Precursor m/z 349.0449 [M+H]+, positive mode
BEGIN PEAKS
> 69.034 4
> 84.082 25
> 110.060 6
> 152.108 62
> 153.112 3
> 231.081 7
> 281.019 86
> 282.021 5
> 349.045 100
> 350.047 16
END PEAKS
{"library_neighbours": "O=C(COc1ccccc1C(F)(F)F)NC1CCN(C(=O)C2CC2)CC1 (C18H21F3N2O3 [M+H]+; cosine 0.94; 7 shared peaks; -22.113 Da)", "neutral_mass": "348.0369", "candidate_formulas": "C13H17ClN2O3S2 (+2.0 ppm), C9H10F2N8OS2 (-3.1 ppm), C10H17FO8S2 (+7.9 ppm), C15H13Cl2F3N2 (-9.1 ppm); 142 CHNOPSFCl formulas within 10 ppm", "formula": "C13H17ClN2O3S2", "smiles": "O=C(C1CC1)N1CCC(NS(=O)(=O)c2sccc2Cl)CC1", "name": "3-chloro-N-(1-cyclopropanecarbonylpiperidin-4-yl)thiophene-2-sulfonamide", "instrument": "Bruker timsTOF Pro 2", "collision_energy": "20 eV", "ccs": "170.9"}
